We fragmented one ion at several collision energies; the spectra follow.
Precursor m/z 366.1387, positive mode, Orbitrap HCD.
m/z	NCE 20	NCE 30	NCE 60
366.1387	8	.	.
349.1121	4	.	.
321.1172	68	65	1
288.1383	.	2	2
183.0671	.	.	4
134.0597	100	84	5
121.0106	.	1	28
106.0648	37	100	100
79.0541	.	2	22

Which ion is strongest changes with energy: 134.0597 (C8H8NO+) at the low end, 106.0648 (C7H8N+) at the high end.
Question: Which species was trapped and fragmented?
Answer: [M+H]+
Question: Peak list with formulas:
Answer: 321.1172 C18H17N4S+, 134.0597 C8H8NO+, 121.0106 C7H5S+, 106.0648 C7H8N+, 79.0541 C6H7+
Question: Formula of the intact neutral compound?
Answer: C19H19N5OS
Question: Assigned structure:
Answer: CCc1c(C#N)c(SC(C(N)=O)c2ccccc2)nc(N(C)C)c1C#N
